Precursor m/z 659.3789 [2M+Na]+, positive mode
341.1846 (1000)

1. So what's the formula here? C18H26N2O3
2. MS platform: Bruker timsTOF Pro 2
3. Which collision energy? 40 eV
4. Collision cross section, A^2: 271.2
